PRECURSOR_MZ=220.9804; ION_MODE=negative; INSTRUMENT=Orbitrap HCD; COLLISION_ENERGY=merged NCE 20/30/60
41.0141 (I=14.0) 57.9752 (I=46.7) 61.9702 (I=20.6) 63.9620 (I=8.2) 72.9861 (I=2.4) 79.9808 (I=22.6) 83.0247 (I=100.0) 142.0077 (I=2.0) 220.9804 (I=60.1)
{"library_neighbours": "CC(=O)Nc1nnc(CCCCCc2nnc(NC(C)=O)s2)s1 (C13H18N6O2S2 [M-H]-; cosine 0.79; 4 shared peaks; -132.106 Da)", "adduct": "[M-H]-", "formula": "C4H6N4O3S2", "rdbe": "4", "smiles": "CC(=O)Nc1nnc(S(N)(=O)=O)s1", "name": "acetazolamide"}
